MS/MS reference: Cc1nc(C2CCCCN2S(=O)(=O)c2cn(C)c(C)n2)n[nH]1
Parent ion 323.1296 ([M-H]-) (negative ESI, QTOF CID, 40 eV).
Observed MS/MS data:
174.0343 999
148.0874 225
77.9626 128
95.0479 106
132.0582 97
